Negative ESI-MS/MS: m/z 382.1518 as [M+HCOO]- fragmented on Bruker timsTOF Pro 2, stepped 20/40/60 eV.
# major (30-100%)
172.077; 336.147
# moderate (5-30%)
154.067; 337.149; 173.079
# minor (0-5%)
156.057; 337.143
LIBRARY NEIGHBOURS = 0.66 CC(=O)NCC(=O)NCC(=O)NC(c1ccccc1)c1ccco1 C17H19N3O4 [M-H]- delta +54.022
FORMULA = C18H19N5O2
GROUPS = urea; benzene ring; furan
SMILES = c1coc(C(NC(=O)NCc2nnc3n2CCC3)c2ccccc2)c1
